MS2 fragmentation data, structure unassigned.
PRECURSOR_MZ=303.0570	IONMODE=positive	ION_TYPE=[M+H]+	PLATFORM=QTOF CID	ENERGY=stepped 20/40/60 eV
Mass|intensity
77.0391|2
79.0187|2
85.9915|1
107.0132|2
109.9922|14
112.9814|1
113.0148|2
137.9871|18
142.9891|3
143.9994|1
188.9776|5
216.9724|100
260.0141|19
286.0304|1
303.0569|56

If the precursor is [M+H]+, then M = 303.0570 - 1.0073 = 302.0497 Da.
Mass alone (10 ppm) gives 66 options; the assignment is C12H15ClN2O3S, error +1.8 ppm, RDBE 6.
Fragment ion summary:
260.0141 C10H11ClNO3S+, loss of C2H5N
216.9724 C8H6ClO3S+, loss of C4H10N2
188.9776 C7H6ClO2S+, loss of C5H10N2O
137.9871 C7H3ClO+, loss of C5H13N2O2S
Here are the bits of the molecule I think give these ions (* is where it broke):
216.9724 *C(=O)c1cc(S(C)(=O)=O)ccc1Cl
188.9776 *c1cc(S(C)(=O)=O)ccc1Cl
137.9871 *C(=O)c1cc(*)ccc1Cl
Which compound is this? 1-(2-chloro-5-methanesulfonylbenzoyl)piperazine, C12H15ClN2O3S, SMILES CS(=O)(=O)c1ccc(Cl)c(C(=O)N2CCNCC2)c1.
